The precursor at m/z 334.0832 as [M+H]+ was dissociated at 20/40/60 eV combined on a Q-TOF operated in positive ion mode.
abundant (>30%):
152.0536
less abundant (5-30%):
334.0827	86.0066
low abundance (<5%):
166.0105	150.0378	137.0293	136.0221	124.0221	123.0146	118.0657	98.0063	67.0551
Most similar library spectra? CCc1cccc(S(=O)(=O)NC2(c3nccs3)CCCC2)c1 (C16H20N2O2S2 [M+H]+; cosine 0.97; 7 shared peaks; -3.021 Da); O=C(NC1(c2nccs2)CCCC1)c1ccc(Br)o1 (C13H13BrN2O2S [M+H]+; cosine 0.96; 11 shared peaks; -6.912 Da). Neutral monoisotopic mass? 333.0747. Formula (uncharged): C16H13F2N3OS. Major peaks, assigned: 124.0221 C6H6NS+. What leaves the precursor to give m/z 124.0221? C10H8F2N2O. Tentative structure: N#Cc1cc(F)c(C(=O)NC2(c3nccs3)CCCC2)c(F)c1.
